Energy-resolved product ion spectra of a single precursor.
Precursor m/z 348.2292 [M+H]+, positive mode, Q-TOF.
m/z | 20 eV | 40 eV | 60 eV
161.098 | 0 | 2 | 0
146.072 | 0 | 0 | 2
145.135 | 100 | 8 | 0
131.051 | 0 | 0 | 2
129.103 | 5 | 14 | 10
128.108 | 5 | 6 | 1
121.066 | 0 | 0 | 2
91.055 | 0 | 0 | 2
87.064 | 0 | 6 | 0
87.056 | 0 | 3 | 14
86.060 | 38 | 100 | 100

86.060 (C4H8NO+) becomes the base peak at high energy, while 145.135 (C7H17N2O+) holds that role at low energy.
Fragments	145.135 C7H17N2O+; 129.103 C6H13N2O+; 86.060 C4H8NO+
Formula	C19H29N3O3
Smiles	COc1cccc(C2CC(NC(=O)N(CCNC(C)=O)C(C)C)C2)c1
